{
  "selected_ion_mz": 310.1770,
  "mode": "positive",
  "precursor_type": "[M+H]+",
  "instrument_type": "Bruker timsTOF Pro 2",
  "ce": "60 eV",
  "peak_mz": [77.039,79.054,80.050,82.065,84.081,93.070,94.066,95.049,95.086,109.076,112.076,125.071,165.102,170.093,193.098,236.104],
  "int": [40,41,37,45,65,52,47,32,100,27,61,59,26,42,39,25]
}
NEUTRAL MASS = 309.1689
PRECURSOR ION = C15H24N3O4+
FRAGMENTS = 112.076 C6H10NO+; 95.086 C7H11+; 84.081 C5H10N+
DIAGNOSTIC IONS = 84.081 = tetrahydropyridinium (piperidine type)
FORMULA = C15H23N3O4
RDBE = 6
GROUPS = amide; piperidine
NAME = 5-{1-[2-(propan-2-yl)oxolane-3-carbonyl]piperidin-4-yl}-2,3-dihydro-1,3,4-oxadiazol-2-one
SMILES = n1[nH]c(=O)oc1C1CCN(C(=O)C2CCOC2C(C)C)CC1
